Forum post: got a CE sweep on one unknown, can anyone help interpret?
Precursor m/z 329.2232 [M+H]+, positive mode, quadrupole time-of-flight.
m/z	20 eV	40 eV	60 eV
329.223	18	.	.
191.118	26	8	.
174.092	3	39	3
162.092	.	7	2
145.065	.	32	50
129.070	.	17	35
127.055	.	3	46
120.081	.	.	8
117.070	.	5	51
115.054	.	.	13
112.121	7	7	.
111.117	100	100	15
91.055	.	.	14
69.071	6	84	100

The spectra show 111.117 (C8H15+) as the strongest signal at low energy, with 69.071 (C5H9+) taking its place at high energy.
fragments: 191.118 C11H15N2O+, 174.092 C11H12NO+, 145.065 C10H9O+, 129.070 C10H9+, 127.055 C10H7+, 117.070 C9H9+, 115.054 C9H7+, 111.117 C8H15+
formula: C20H28N2O2
smiles: CC1(C(=O)N2CC(C(N)=O)C(c3ccccc3)C2)CCCCCC1
name: rac-(3R,4S)-1-(1-methylcycloheptanecarbonyl)-4-phenylpyrrolidine-3-carboxamide
